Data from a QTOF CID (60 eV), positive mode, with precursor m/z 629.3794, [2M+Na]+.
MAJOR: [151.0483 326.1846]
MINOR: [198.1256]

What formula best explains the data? C17H25N3O2
Assigned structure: C1CCCCC(c2ccccc2)N1C(=O)NCC(=O)N(C)C
